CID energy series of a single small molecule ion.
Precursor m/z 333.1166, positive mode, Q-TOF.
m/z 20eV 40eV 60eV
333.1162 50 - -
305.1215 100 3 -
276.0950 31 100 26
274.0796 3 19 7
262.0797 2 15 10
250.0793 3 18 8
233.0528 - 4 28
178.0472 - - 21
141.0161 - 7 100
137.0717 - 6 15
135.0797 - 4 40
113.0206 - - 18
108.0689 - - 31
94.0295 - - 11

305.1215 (C15H15F2N4O+) dominates at low energy and 141.0161 (C7H3F2O+) at high energy.
{"adduct": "[M+H]+", "fragments": "305.1215 C15H15F2N4O+; 276.0950 C14H12F2N3O+; 274.0796 C14H10F2N3O+; 262.0797 C13H10F2N3O+; 250.0793 C12H10F2N3O+; 233.0528 C12H7F2N2O+; 141.0161 C7H3F2O+; 113.0206 C6H3F2+", "formula": "C16H14F2N4O2", "name": "2,5-difluoro-N-[6-(3-oxopiperazin-1-yl)pyridin-3-yl]benzamide", "smiles": "O=C1CN(c2ccc(NC(=O)c3cc(F)ccc3F)cn2)CCN1"}
